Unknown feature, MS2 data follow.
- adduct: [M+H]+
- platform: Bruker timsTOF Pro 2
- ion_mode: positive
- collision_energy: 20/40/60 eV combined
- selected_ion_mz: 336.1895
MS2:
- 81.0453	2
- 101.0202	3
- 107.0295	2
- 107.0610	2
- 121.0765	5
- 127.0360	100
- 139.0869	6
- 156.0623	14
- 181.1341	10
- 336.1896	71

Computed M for [M+H]+: 336.1895 - 1.0073 = 335.1822
Formula: C18H23F2N3O, +3.9 ppm, RDBE 8 (one of 26 candidates at 10 ppm).
Which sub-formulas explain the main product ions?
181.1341 C10H17N2O+, loss of C8H7F2N
156.0623 C8H8F2N+, loss of C10H16N2O
139.0869 C7H11N2O+, loss of C11H13F2N
127.0360 C7H5F2+, loss of C11H19N3O
121.0765 C7H9N2+, loss of C11H15F2NO
Final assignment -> [(3S,4R)-1-[(2,3-difluorophenyl)methyl]-4-[1-(propan-2-yl)-1H-pyrazol-4-yl]pyrrolidin-3-yl]methanol, C18H23F2N3O, CC(C)n1cc(C2CN(Cc3cccc(F)c3F)CC2CO)cn1
